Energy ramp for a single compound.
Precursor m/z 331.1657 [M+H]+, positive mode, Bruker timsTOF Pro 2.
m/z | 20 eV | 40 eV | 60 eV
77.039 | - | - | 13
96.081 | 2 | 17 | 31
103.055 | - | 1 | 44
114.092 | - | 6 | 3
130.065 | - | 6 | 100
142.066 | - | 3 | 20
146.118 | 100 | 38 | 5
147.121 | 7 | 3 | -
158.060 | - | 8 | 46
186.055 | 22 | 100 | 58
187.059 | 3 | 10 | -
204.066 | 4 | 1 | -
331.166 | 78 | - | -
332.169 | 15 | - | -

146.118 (C7H16NO2+) dominates at low energy and 130.065 (C9H8N+) at high energy.
1. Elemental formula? C18H22N2O4
2. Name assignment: 3-[3-(hydroxymethyl)-3-(methoxymethyl)pyrrolidine-1-carbonyl]-7-methylquinolin-4-ol
3. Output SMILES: COCC1(CO)CCN(C(=O)c2cnc3cc(C)ccc3c2O)C1
